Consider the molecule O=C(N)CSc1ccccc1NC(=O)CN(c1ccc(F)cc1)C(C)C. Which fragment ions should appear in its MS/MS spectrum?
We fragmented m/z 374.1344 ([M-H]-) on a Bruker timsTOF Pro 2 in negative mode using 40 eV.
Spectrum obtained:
>30%:
123.0153 124.0230 150.0020
5-30%:
134.0073 138.0379 163.0334 164.0182 331.1292
Collision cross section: 189.0
